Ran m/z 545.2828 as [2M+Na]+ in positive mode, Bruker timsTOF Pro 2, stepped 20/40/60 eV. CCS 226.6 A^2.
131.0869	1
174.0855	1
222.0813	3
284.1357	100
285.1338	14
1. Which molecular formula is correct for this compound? C14H19N3O2
2. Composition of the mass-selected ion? C28H38N6NaO4+
3. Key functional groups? amide, furan, pyrazole
4. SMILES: O=C(C(C)n1nc(C)cc1C)N(C)Cc1ccco1
